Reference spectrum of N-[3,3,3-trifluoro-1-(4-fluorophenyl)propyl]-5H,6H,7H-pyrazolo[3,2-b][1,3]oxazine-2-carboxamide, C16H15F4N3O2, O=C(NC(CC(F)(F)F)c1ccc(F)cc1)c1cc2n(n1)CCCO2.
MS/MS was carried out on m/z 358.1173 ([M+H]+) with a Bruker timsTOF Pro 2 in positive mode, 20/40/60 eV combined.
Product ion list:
m_z = np.array([95.0244, 127.0356, 151.0506, 168.0770, 169.0755, 191.0480])
i = np.array([2, 54, 100, 32, 3, 22])
assignment = ["C4H3N2O+", "", "C7H7N2O2+", "C7H10N3O2+", "", "C9H7F4+"]
